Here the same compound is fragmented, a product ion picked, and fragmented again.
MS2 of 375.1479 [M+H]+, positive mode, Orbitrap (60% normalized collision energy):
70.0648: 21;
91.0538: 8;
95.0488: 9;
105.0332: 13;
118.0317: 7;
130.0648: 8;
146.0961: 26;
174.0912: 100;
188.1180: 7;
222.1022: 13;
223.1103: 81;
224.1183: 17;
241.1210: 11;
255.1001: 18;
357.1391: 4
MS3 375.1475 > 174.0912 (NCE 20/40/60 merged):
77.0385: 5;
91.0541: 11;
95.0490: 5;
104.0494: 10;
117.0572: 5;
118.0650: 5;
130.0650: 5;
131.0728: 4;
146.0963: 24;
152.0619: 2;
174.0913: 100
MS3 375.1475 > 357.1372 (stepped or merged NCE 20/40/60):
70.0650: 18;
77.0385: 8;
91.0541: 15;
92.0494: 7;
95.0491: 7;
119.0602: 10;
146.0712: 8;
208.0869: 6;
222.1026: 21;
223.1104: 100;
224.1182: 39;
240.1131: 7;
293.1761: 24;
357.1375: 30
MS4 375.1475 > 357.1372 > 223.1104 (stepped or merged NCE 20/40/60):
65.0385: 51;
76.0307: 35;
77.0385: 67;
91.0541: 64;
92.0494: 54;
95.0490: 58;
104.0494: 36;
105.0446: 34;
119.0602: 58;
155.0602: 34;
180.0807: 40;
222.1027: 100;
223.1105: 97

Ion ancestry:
C18H23N4O3S+ -(H2O)-> C18H21N4O2S+ -(C4H8NO2S)-> C14H13N3+
Deduce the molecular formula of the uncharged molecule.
C18H22N4O3S
Deduced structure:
c1cc(S(=O)(=O)N2CCCC2)ccc1C(=O)Nc1n[nH]c(C2CC2)c1C
